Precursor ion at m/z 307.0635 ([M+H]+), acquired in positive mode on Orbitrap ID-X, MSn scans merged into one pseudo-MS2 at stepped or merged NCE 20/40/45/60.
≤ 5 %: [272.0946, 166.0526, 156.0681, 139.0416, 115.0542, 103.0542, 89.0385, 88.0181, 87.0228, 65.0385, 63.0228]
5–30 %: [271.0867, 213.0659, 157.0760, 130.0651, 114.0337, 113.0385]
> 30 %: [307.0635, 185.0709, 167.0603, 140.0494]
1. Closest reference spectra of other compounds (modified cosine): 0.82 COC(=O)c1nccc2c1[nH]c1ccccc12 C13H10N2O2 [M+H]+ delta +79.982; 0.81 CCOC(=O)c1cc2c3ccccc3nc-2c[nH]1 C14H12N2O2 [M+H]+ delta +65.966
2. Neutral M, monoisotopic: 306.0560
3. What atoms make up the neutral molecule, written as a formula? C18H11ClN2O
4. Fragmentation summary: 272.0946 C18H12N2O+; 271.0867 C18H11N2O+; 167.0603 C11H7N2+; 166.0526 C11H6N2+
5. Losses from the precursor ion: Cl (a chlorine radical) to 272.0946, ClH (hydrogen chloride) to 271.0867
6. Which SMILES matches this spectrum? O=C(c1ccccc1Cl)c1nccc2c1[nH]c1ccccc12
